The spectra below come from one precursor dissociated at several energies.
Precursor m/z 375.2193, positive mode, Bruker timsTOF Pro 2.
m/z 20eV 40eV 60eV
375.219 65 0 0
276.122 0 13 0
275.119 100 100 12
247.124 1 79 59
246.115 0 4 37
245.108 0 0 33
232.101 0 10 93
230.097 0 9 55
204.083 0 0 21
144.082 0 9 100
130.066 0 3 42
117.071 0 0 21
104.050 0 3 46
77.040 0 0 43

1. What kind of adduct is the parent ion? [M+H]+
2. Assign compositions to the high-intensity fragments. 275.119 C18H15N2O+; 247.124 C17H15N2+; 246.115 C17H14N2+; 245.108 C17H13N2+; 232.101 C16H12N2+; 230.097 C17H12N+; 77.040 C6H5+
3. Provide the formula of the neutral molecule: C23H26N4O
4. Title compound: 3-(2,4-dimethylphenyl)-N-methyl-1-phenyl-N-(pyrrolidin-3-yl)-1H-pyrazole-4-carboxamide
5. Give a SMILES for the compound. Cc1ccc(-c2nn(-c3ccccc3)cc2C(=O)N(C)C2CCNC2)c(C)c1
